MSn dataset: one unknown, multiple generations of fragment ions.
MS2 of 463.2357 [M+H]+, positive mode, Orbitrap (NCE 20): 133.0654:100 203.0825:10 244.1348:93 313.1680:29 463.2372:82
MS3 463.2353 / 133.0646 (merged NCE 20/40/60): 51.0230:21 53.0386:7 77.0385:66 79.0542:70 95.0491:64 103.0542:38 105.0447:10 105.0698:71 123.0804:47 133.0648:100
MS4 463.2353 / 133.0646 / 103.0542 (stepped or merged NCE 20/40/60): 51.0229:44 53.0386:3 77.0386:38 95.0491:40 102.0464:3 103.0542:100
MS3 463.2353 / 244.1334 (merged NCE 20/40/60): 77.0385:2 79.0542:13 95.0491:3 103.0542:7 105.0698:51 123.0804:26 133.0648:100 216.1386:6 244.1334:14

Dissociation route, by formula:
C26H31N4O4+, minus C17H22N4O3 gives C9H9O+, minus CH2O gives C8H7+
C26H31N4O4+, minus C11H13N3O2 gives C15H18NO2+
- Give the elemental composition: C26H30N4O4
- Annotation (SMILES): Cc1cc(C)cc(C(=O)N2CCCC(C(=O)NCc3cccc(C4(C)NC(=O)NC4=O)c3)C2)c1
